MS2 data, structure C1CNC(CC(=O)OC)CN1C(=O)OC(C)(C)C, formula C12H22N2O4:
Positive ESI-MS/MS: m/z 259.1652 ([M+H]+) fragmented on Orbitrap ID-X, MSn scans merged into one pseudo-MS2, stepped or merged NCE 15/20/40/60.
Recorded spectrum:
85.0759 100
159.1127 87
203.1028 87
56.0494 49
57.0697 23
83.0602 19
129.0657 18
99.0439 12
44.0494 8
68.0493 3
143.0815 3
110.0599 2
127.0865 2
71.0490 2
141.1022 2
